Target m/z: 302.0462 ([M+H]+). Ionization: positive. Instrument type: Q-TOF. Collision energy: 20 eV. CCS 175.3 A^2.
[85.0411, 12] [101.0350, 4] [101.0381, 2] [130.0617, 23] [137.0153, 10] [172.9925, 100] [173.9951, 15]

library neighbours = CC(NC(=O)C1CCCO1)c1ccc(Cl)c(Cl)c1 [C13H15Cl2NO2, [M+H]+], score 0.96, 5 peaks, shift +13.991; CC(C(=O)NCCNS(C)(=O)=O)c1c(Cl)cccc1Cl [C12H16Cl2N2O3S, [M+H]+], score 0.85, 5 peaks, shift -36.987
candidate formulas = C12H13Cl2N3O2 (+1.5 ppm), C8H14ClFN3O4P (-1.7 ppm), C10H11N3O6S (+6.9 ppm), C13H8ClN5O2 (+7.5 ppm); 58 CHNOPSFCl formulas within 10 ppm
formula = C12H13Cl2N3O2
fragments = 172.9925 C8H7Cl2+, 137.0153 C8H6Cl+, 130.0617 C4H8N3O2+, 101.0350 C3H5N2O2+, 85.0411 C3H5N2O+
smiles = CC(NC(=O)C1CNC(=O)N1)c1ccc(Cl)c(Cl)c1
